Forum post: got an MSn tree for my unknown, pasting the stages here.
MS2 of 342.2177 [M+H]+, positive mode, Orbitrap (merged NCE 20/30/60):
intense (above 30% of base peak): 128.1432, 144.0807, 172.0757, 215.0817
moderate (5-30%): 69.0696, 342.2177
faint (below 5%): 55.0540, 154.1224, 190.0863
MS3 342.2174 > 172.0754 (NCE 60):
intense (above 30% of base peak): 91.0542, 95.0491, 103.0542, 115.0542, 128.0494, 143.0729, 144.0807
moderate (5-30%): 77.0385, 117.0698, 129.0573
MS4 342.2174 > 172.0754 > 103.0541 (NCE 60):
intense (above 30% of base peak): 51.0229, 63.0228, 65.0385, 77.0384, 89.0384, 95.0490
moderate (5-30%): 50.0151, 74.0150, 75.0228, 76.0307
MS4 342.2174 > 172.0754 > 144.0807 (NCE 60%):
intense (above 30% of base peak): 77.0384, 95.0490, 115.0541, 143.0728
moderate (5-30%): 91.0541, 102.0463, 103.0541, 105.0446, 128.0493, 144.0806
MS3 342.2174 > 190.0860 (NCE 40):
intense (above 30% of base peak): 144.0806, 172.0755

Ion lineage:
C20H28N3O2+ -(C9H18N2O)-> C11H10NO+ -(CO)-> C10H10N+
- Chemical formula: C20H27N3O2
- Structural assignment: C1(C(C)C)CCCN(C(=O)NCc2cc3ccccc3n(C)c2=O)C1
